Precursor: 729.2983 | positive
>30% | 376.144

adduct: [2M+Na]+
formula: C20H20FN3O2
instrument: Bruker timsTOF Pro 2
collision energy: 40 eV
ccs: 259.1
